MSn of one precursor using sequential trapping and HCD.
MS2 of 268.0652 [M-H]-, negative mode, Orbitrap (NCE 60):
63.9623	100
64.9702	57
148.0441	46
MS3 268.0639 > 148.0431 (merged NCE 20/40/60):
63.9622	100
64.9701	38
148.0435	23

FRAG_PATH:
C12H14NO4S- -(C7H4O2)-> C5H10NO2S-
{"formula": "C12H15NO4S", "smiles": "O=C(O)c1cccc(S(=O)(=O)N2CCCCC2)c1"}
